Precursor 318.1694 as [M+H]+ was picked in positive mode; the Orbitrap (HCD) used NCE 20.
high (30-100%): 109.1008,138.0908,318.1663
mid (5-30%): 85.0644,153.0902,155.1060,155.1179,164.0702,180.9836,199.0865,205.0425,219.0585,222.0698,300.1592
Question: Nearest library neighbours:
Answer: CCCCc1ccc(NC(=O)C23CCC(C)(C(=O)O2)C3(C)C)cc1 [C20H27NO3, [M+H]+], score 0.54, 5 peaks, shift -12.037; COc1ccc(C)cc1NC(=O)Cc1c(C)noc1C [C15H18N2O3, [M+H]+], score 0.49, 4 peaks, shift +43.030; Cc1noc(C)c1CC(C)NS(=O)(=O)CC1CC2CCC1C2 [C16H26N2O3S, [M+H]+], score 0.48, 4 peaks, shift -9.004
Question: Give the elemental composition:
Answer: C18H23NO4
Question: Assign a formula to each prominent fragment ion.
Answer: 155.1060 C9H15O2+, 153.0902 C9H13O2+, 138.0908 C8H12NO+, 109.1008 C8H13+, 85.0644 C5H9O+
Question: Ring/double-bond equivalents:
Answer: 8
Question: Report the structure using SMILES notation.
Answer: COc1ccc(C)cc1NC(=O)C12CCC(C)(C(=O)O1)C2(C)C
